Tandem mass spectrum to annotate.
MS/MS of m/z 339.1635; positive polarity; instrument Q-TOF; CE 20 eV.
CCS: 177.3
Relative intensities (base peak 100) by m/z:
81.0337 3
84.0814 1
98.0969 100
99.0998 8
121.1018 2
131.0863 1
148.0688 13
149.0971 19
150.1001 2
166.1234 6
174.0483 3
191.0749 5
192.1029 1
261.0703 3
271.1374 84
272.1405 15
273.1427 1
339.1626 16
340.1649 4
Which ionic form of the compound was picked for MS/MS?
[M+H]+
What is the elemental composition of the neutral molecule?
C16H20F2N4O2
Record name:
N-[1-(2,2-difluoroethyl)-1H-pyrazol-4-yl]-2-(furan-2-yl)azepane-1-carboxamide
Top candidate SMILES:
N1(C(=O)Nc2cnn(CC(F)F)c2)CCCCCC1c1ccco1
